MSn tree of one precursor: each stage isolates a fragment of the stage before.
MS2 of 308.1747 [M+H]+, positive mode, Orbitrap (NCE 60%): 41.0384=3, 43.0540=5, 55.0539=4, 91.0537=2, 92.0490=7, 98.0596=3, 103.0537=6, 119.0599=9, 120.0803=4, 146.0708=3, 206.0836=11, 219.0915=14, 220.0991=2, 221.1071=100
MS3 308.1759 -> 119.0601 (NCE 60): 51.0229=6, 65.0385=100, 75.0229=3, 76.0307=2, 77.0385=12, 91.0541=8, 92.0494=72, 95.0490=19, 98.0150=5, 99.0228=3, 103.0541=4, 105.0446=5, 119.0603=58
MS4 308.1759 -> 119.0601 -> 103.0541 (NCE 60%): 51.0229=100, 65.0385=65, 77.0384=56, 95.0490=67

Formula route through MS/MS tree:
C19H22N3O+ -(C12H15NO)-> C7H7N2+
Molecular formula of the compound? C19H21N3O. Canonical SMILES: CC(C)C(=O)NC(Cc1ccccc1)c1nc2ccccc2[nH]1.
